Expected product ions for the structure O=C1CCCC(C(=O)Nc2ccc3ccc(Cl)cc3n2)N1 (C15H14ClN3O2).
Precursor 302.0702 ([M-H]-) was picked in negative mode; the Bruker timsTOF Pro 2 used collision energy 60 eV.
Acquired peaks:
114.033 | 2
141.045 | 13 = C9H5N2-
150.011 | 7
177.022 | 100 = C9H6ClN2-
